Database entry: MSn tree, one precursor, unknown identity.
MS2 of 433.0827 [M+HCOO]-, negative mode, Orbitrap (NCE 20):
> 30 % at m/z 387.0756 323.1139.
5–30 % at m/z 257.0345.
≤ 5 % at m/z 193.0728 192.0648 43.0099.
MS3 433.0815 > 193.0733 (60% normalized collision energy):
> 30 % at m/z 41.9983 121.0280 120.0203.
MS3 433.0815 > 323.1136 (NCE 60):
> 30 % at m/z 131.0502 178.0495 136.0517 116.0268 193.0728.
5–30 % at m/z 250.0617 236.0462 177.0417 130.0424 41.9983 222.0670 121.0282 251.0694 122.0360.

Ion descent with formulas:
C18H17N4O7S- -(C10H8O5S)-> C8H9N4O2-
Deduce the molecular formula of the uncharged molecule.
C17H16N4O5S
Proposed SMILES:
Cn1c(=O)c2c(nc(S(C)(=O)=O)n2C)n(CC#Cc2cccc(O)c2)c1=O
